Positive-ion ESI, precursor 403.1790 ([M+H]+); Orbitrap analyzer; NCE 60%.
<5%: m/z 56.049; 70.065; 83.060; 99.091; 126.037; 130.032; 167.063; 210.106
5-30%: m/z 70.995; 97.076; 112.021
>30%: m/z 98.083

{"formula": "C20H26N4O3S", "smiles": "c1(C)nc(CN2CCN(CC(=O)Nc3ccccc3C(=O)OCC)CC2)cs1"}
